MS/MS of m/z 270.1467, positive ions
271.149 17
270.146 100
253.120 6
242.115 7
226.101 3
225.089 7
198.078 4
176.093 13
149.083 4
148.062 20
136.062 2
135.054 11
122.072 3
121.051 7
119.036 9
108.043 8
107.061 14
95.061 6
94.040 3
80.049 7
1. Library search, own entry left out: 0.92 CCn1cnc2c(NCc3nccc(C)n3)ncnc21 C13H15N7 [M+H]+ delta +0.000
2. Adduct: [M+H]+
3. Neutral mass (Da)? 269.1389
4. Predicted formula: C13H15N7
5. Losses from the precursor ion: C2H4 (ethylene) to 242.115
6. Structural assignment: CCn1cnc2c(NCc3ncc(C)cn3)ncnc21
7. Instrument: Bruker timsTOF Pro 2
8. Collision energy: stepped 20/40/60 eV
9. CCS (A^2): 160.3
